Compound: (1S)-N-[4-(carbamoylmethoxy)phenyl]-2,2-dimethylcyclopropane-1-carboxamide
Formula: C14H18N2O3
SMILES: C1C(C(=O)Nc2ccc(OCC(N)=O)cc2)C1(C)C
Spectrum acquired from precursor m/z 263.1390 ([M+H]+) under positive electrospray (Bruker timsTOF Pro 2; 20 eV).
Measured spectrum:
263.140 ... 91 / 246.114 ... 13 / 218.119 ... 77 / 206.117 ... 29 / 190.124 ... 13 / 122.060 ... 100
97.065 ... 72 / 94.066 ... 11
CCS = 166.9
